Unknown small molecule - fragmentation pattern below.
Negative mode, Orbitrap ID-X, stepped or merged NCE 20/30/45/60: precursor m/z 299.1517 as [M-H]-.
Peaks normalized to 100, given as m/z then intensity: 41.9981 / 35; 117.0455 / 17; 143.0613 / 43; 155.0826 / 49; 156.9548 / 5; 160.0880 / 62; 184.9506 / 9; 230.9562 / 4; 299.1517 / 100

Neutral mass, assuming [M-H]-: 299.1517 + 1.0073 = 300.1590 Da.
Got 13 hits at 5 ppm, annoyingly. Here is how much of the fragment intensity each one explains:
C9H20N10S -1.1 ppm, 76%
C16H20N4O2 +1.2 ppm, 92%
C13H21FN4O3 -2.6 ppm, 73%
m/z 41.9981 unexplained by C9H20N10S; explained by C16H20N4O2 as CNO-.
Consensus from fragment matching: C16H20N4O2 (+1.2 ppm error, RDBE 9).
Explaining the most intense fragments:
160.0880 C9H10N3-, loss of C7H9NO2
155.0826 C7H11N2O2-, loss of C9H8N2
143.0613 C9H7N2-, loss of C7H12N2O2
117.0455 C7H5N2-, loss of C9H14N2O2
41.9981 CNO-, loss of C15H19N3O; cyanate
Final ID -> CC(NC(=O)C1CCN(C)C(=O)C1)c1nc2ccccc2[nH]1 | C16H20N4O2
